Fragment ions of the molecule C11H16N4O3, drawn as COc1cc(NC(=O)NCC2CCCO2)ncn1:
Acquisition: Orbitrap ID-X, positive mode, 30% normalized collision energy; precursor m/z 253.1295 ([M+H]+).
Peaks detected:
m/z;I(rel);assignment
67.054;0.06;C5H7+
84.081;0.03;C5H10N+
85.040;0.07;C3H5N2O+
85.065;0.28;C5H9O+
102.091;0.64;C5H12NO+
111.019;0.05;
126.066;0.79;C5H8N3O+
152.046;1.00;C6H6N3O2+
